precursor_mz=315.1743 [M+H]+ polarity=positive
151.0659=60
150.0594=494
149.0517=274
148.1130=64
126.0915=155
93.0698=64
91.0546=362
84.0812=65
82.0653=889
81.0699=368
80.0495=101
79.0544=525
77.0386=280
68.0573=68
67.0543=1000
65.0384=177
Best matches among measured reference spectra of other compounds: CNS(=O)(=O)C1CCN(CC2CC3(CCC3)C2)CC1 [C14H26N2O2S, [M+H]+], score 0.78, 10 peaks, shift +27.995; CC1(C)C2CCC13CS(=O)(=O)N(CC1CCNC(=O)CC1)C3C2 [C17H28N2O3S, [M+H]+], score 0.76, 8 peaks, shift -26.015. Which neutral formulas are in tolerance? C15H23F5O (+0.4 ppm), C15H26N2O3S (+1.9 ppm), C20H23FO2 (-3.8 ppm), C14H29Cl2FN2 (-6.9 ppm); 32 CHNOPSFCl formulas within 10 ppm. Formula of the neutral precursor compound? C15H26N2O3S. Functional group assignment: amide, sulfonamide, piperidine. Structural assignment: NC(=O)CC1CCN(S(=O)(=O)CCC2CC2C2CC2)CC1. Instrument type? Bruker timsTOF Pro 2. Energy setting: 60 eV. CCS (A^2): 171.8.
